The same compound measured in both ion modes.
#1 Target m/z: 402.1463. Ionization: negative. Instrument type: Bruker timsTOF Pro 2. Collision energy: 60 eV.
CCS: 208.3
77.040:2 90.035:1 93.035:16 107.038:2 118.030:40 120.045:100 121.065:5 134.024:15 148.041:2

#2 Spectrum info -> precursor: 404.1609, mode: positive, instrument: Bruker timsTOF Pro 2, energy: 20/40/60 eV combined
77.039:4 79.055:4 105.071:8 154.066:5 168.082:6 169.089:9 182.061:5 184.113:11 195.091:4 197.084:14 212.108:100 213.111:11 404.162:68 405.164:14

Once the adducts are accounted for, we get 403.1536 from 402.1463 as [M-H]-; 403.1536 from 404.1609 as [M+H]+.
1. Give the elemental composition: C23H21N3O4
2. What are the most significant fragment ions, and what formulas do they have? from the [M-H]- precursor, 134.024 C7H4NO2-, 121.065 C8H9O-, 120.045 C7H6NO-, 118.030 C7H4NO-, 93.035 C6H5O-
3. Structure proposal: Cc1ccc(C)c(Oc2ccc(CNC(=O)Cn3c(=O)oc4ccccc43)cn2)c1
